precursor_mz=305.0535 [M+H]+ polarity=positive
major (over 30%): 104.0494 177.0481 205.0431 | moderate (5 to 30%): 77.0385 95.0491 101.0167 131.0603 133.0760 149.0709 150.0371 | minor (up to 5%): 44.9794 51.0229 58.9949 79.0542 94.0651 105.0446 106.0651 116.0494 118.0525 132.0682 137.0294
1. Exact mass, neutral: 304.0453
2. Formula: C13H12N4OS2
3. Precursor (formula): C13H13N4OS2+
4. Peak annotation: 205.0431 C10H9N2OS+, 177.0481 C9H9N2S+, 133.0760 C8H9N2+, 131.0603 C8H7N2+, 104.0494 C7H6N+
5. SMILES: S(CC(=O)Nc1nccs1)c1nc(C)cc(C)c1C#N
6. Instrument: Orbitrap ID-X, MSn scans merged into one pseudo-MS2
7. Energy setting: NCE 15/20/40/60 merged
